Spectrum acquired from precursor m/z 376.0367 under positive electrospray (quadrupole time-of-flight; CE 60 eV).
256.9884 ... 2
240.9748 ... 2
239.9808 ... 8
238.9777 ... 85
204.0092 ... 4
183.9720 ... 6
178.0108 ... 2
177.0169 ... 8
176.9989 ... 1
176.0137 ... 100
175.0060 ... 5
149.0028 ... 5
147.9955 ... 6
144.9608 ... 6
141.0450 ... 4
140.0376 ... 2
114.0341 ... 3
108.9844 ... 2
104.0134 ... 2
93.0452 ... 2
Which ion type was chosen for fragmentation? [M+H]+
Based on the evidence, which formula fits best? C16H11Cl2N5O2
Enter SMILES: NC(=O)c1cccc(NC(=O)c2ccn(-c3ccc(Cl)c(Cl)c3)n2)n1
